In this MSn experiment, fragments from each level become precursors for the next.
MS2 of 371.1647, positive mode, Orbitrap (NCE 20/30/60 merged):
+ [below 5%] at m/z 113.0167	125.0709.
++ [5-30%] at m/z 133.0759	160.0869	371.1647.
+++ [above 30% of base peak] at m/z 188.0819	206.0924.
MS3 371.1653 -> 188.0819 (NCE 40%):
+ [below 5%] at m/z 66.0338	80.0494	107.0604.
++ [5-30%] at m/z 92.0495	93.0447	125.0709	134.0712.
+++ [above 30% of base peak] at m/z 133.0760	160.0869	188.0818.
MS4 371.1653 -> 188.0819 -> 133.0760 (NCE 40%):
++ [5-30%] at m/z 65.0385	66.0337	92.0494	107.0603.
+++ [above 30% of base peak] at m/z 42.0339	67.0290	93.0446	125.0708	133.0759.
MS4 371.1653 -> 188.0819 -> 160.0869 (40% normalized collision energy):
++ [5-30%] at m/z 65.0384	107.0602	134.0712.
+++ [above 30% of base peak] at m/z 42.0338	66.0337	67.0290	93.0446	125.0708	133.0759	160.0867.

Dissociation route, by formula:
C18H23N6OS+ -(C8H13N3S)-> C10H10N3O+ -(C2HNO)-> C8H9N2+
C18H23N6OS+ -(C8H13N3S)-> C10H10N3O+ -(CO)-> C9H10N3+
Adduct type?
[M+H]+
Elemental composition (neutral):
C18H22N6OS
Structural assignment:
Cc1cc(C)n2nc(C)c(C(=O)NC3CCN(c4nccs4)CC3)c2n1
